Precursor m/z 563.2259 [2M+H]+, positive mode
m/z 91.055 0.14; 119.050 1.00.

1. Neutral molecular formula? C14H19NO3S
2. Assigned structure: Cc1ccc(C(=O)N(C)C2(C)CCS(=O)(=O)C2)cc1
3. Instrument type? Bruker timsTOF Pro 2
4. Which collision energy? 60 eV
5. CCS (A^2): 221.1
